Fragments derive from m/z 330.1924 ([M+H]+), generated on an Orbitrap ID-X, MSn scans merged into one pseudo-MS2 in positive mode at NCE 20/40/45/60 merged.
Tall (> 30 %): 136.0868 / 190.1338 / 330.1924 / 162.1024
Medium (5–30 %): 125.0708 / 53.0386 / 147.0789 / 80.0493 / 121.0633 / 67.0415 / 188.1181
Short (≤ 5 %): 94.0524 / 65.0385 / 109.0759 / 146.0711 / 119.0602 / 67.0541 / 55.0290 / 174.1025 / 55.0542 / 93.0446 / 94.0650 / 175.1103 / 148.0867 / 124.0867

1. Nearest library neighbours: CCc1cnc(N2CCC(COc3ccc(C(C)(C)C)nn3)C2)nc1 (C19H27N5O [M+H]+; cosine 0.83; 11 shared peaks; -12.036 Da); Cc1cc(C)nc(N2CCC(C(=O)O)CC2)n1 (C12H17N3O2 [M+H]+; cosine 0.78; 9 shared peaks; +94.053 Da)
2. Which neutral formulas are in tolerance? C17H23N5O2 (-0.2 ppm), C13H28FNO7 (+0.4 ppm), C9H25ClFN9O (-1.0 ppm), C16H27NO6 (+3.9 ppm), C14H29F2NO3S (+4.6 ppm); 13 CHNOPSFCl formulas within 5 ppm
3. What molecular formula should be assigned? C17H23N5O2
4. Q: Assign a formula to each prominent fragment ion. 190.1338 C11H16N3+; 162.1024 C9H12N3+; 136.0868 C7H10N3+
5. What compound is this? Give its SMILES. CCc1cnc(N2CCC(N3CC(=O)N(C4CC4)C3=O)CC2)nc1
